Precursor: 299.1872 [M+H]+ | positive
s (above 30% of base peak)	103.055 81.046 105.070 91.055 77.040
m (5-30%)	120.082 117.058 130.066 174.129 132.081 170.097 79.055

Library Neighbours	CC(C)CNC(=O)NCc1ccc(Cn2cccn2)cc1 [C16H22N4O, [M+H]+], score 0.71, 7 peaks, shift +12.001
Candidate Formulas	C17H22N4O (+1.9 ppm), C11H24F2N4O3 (-5.8 ppm), C14H26N4OS (-9.4 ppm); 18 CHNOPSFCl formulas within 10 ppm
Formula	C17H22N4O
Precursor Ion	C17H23N4O+
Fragments	105.070 C8H9+, 103.055 C8H7+, 81.046 C4H5N2+
Smiles	O=C(Cc1ccn[nH]1)NC(CN1CCCC1)c1ccccc1
Instrument	Bruker timsTOF Pro 2
Collision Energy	60 eV
Ccs	172.8
